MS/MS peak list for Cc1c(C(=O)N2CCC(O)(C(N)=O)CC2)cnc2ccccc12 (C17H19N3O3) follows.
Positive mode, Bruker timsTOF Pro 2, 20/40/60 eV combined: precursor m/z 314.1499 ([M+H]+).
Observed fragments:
0-5%: 172.0757 [C11H10NO+] 144.0810 [C10H10N+] 98.0605 [C5H8NO+]
5-30%: 145.0975 [C6H13N2O2+] 100.0761 [C5H10NO+]
30-100%: 170.0606 [C11H8NO+] 314.1506 [C17H20N3O3+] 115.0547 142.0654 [C10H8N+]
CCS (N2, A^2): 174.1
